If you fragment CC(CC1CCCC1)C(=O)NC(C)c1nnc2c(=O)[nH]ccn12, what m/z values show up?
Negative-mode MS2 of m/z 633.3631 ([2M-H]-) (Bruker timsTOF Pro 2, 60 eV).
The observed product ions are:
108.0202 ... 10; 135.0308 ... 25 = C5H3N4O-; 161.0464 ... 13 = C7H5N4O-; 316.1786 ... 100 = C16H22N5O2-
CCS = 242.5
